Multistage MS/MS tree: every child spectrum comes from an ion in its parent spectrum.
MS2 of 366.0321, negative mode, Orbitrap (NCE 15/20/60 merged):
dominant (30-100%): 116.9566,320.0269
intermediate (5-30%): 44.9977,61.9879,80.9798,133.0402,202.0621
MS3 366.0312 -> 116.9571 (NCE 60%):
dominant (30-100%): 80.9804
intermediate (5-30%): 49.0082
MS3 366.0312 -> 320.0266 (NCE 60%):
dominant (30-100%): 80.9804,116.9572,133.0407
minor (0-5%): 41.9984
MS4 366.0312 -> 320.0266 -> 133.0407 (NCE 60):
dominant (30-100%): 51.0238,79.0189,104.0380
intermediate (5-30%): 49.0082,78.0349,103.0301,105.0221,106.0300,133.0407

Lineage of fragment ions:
C15H13ClN3O4S- -(C11H11N3O4)-> C4H2ClS-
C15H13ClN3O4S- -(CH2O2)-> C14H11ClN3O2S- -(C7H6ClNOS)-> C7H5N2O-
Question: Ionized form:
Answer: [M+HCOO]-
Question: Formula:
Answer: C14H12ClN3O2S
Question: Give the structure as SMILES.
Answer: O=C(NCCn1cc(-c2ccoc2)cn1)c1ccc(Cl)s1
